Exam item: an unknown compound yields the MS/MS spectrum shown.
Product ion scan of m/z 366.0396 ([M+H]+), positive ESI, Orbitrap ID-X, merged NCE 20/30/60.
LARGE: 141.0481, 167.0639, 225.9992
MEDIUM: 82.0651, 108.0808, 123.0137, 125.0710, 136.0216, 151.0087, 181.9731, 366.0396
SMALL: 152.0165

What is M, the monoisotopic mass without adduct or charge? 365.0326. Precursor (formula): C15H16N3O2S3+. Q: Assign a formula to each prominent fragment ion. 225.9992 C9H8NO2S2+, 181.9731 C7H4NOS2+, 167.0639 C8H11N2S+, 141.0481 C6H9N2S+, 123.0137 C6H5NS+. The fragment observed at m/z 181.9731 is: C7H4NOS2+. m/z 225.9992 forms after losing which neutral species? C6H8N2S. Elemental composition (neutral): C15H15N3O2S3. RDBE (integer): 10. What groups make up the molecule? thioether; benzene ring; thiazole; pyrimidine. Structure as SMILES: Cc1cc(C)nc(SCCS(=O)(=O)c2nc3ccccc3s2)n1.
